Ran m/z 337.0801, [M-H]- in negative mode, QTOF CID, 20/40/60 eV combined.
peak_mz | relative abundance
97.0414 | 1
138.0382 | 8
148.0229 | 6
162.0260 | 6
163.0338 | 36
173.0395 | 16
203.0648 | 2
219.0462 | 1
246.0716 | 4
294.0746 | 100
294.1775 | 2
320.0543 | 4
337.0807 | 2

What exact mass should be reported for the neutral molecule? 338.0871. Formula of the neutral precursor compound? C14H18N4O2S2. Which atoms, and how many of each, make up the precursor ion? C14H17N4O2S2-. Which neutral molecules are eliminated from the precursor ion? H3N (ammonia) to 320.0543, CHNO (isocyanic acid) to 294.0746. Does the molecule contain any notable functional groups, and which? amide; urea; thioether; benzene ring; thiazole. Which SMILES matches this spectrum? CSCCC(NC(N)=O)C(=O)Nc1nc2c(C)cccc2s1.
